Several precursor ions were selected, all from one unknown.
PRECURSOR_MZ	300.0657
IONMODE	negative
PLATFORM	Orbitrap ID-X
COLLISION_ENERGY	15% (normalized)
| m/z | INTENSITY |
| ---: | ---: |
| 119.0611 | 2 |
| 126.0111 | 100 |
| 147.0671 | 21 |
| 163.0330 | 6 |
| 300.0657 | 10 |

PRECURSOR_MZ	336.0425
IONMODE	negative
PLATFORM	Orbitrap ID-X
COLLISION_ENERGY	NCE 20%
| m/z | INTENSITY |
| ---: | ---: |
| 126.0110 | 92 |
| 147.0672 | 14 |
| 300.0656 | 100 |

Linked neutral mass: 301.0730 from 300.0657 as [M-H]-, 301.0731 from 336.0425 as [M+Cl]-
- Best-fit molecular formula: C14H12ClN5O
- Which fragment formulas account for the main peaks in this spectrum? from the [M-H]- precursor, 147.0671 C7H7N4-; 126.0111 C6H5ClN-
- Which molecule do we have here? N-(4-chlorophenyl)-N'-(1-methyl-1H-1,2,3-benzotriazol-5-yl)urea
- Structure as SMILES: Cn1nnc2cc(NC(=O)Nc3ccc(Cl)cc3)ccc21
